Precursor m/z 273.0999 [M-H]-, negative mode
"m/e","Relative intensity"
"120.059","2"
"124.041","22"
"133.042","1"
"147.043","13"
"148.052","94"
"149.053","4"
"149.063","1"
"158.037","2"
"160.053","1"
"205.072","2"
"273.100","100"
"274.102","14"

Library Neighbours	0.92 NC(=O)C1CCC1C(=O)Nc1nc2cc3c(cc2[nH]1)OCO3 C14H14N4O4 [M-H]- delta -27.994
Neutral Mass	274.1066
Candidate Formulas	C13H14N4O3 (+2.1 ppm), C11H16F2N4S (+2.9 ppm), C10H21ClF2N2S (-3.7 ppm), C7H16F2N4O5 (-6.2 ppm), C8H14F4N4O2 (+6.9 ppm); 26 CHNOPSFCl formulas within 10 ppm
Formula	C13H14N4O3
Smiles	O=C(CNC(=O)C1CC1)Nc1ccc2[nH]c(=O)[nH]c2c1
Instrument	Bruker timsTOF Pro 2
Collision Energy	stepped 20/40/60 eV
Ccs	169.8
